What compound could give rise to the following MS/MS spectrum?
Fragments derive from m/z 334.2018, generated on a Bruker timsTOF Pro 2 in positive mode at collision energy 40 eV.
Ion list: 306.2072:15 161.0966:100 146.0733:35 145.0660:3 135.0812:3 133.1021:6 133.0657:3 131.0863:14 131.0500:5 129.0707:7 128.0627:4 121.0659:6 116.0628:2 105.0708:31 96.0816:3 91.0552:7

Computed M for [M+H]+: 334.2018 - 1.0073 = 333.1945
21 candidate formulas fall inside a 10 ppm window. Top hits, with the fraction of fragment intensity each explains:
C19H27NO4 +1.5 ppm, 100%
C19H28ClN3 -8.0 ppm, 94%
C15H23N7O2 +9.6 ppm, 100%
Fragments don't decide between C19H27NO4 and C15H23N7O2 here. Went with C19H27NO4 (+1.5 ppm, RDBE 7).
Fragment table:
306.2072 C18H28NO3+, loss of carbon monoxide (CO)
161.0966 C11H13O+, loss of C8H15NO3
146.0733 C10H10O+, loss of C9H18NO3
133.1021 C10H13+, loss of C9H15NO4
131.0863 C10H11+, loss of C9H17NO4
129.0707 C10H9+, loss of C9H19NO4
121.0659 C8H9O+, loss of C11H19NO3
105.0708 C8H9+, loss of C11H19NO4
91.0552 C7H7+, loss of C12H21NO4
Fragments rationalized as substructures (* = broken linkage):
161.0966 *C1(c2ccc(C)c(OC)c2)CC1
133.1021 *c1cc(C2(*)CC2)ccc1C
131.0863 *c1cc(C2(*)CC2)ccc1C
129.0707 *c1cc(C2(*)CC2)ccc1C
Identified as COCC1(CO)CCN(C(=O)C2(c3ccc(C)c(OC)c3)CC2)C1 (molecular formula C19H27NO4).
